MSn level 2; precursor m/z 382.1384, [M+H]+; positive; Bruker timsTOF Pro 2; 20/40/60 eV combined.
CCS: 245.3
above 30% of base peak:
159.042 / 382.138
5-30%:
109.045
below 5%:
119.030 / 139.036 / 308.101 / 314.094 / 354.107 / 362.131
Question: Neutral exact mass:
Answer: 381.1300
Question: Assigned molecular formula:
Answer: C18H18F3N3O3
Question: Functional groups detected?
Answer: carbamate, benzene ring, trifluoromethyl
Question: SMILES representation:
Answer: c1cc(Cn2nc3c(cc2=O)CN(C(=O)OCC)CC3)cc(C(F)(F)F)c1
